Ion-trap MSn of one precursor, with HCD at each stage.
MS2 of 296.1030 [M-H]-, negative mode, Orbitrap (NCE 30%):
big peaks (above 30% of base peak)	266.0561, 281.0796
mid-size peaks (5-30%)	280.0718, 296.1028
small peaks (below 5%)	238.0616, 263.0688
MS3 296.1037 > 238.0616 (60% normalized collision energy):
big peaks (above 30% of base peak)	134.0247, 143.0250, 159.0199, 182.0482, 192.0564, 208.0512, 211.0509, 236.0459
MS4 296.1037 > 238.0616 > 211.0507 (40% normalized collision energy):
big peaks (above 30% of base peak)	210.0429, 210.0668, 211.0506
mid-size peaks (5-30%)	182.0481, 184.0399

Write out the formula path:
C16H14N3O3- -(C3H6O)-> C13H8N3O2- -(CHN)-> C12H7N2O2-
- So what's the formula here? C16H15N3O3
- Compound: JANEX-1
- Best-matching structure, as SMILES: COc1cc2ncnc(Nc3ccc(O)cc3)c2cc1OC
